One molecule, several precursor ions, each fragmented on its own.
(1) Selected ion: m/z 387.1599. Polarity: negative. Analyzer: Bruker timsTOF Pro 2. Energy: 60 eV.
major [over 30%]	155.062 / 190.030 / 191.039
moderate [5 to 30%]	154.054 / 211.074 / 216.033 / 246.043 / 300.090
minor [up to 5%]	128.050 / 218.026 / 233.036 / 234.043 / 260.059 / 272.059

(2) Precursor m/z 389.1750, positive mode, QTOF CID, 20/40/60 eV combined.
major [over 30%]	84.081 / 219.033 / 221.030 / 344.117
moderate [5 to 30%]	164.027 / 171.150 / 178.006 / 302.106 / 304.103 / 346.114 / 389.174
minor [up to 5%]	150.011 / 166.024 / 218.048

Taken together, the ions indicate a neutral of 388.1672 from 387.1599 as [M-H]-; 388.1677 from 389.1750 as [M+H]+.
Q: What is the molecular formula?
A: C20H25ClN4O2
Q: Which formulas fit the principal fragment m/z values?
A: from the [M-H]- precursor, 300.090 C16H15ClN3O-; 216.033 C11H7ClN3-; 191.039 C10H8ClN2-; 155.062 C10H7N2-; 154.054 C10H6N2-
Q: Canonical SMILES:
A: CCNC(=O)CC1CCCCN1C(=O)c1nc(-c2cccc(Cl)c2)[nH]c1C
